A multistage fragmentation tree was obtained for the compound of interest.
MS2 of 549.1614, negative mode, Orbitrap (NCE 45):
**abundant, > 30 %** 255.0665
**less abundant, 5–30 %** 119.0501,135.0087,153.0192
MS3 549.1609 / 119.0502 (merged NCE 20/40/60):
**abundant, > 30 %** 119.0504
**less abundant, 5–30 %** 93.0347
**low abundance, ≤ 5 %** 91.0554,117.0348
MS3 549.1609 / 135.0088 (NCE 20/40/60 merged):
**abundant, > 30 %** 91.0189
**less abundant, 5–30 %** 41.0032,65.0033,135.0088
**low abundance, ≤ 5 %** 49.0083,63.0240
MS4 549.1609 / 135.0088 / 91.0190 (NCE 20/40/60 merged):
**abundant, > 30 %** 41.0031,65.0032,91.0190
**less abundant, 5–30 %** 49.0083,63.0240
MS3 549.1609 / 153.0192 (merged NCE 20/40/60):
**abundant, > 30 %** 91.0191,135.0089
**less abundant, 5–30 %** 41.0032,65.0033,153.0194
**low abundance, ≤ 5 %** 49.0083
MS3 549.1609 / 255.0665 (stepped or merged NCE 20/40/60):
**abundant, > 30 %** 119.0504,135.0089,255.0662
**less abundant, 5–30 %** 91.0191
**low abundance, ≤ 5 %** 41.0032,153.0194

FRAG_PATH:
C26H29O13-, minus C18H22O12 gives C8H7O-
C26H29O13-, minus C19H26O10 gives C7H3O3-, minus CO2 gives C6H3O-
C26H29O13-, minus C19H24O9 gives C7H5O4-
C26H29O13-, minus C11H18O9 gives C15H11O4-
- Adduct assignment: [M-H]-
- Write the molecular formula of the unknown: C26H30O13
- Anyone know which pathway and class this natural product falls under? Shikimates and Phenylpropanoids > Flavonoids
- Proper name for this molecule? Liquiritin apioside
- Propose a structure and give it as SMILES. O=C1CC(c2ccc(OC3OC(CO)C(O)C(O)C3OC3OCC(O)(CO)C3O)cc2)Oc2cc(O)ccc21
